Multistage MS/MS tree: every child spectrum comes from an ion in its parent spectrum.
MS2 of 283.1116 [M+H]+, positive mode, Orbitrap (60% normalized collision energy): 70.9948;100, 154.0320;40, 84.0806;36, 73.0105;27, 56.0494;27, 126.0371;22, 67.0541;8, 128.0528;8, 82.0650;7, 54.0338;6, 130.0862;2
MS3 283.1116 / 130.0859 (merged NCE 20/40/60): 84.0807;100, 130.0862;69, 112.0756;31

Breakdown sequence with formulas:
C13H19N2O3S+, minus C7H7NOS gives C6H12NO2+
FORMULA: C13H18N2O3S
SMILES: CCc1nc(C)c(C(=O)N2CCC(C)(C(=O)O)C2)s1
